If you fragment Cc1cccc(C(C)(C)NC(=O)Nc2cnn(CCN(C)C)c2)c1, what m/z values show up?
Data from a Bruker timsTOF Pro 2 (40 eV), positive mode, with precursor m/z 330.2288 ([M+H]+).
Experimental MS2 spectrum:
72.0823 23 C4H10N+, 93.0710 4 C7H9+, 103.0546 2, 105.0707 62
133.1018 100 C10H13+, 181.1106 2 C8H13N4O+
